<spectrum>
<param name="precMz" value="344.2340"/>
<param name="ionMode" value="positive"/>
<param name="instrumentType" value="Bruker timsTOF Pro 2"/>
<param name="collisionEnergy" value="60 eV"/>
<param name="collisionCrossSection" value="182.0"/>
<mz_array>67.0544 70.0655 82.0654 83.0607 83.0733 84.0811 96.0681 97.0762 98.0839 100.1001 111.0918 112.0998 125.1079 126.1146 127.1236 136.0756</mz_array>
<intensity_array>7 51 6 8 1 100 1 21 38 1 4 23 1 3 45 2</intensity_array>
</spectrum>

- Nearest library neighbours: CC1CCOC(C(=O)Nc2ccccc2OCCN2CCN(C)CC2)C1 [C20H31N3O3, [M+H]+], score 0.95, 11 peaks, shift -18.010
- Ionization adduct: [M+H]+
- Provide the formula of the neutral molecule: C20H29N3O2
- Fragment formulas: 127.1236 C7H15N2+; 112.0998 C6H12N2+; 98.0839 C5H10N2+; 97.0762 C5H9N2+; 84.0811 C5H10N+; 83.0607 C4H7N2+; 70.0655 C4H8N+; 67.0544 C5H7+
- What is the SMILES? c1cccc(OCCN2CCN(C)CC2)c1NC(=O)CC1C=CCC1
